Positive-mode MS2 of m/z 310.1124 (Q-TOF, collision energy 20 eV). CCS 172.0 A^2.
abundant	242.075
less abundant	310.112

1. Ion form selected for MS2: [M+H]+
2. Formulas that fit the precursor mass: C15H17ClFN3O (+2.3 ppm), C12H17F2NO6 (+8.8 ppm), C10H19F4NO3S (+9.5 ppm); 40 CHNOPSFCl formulas within 10 ppm
3. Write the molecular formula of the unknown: C15H17ClFN3O
4. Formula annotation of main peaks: 242.075 C12H14ClFNO+
5. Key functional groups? amide; benzene ring; imidazole; aryl fluoride; aryl chloride
6. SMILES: CC(C)(C(=O)NCCn1ccnc1)c1ccc(Cl)cc1F
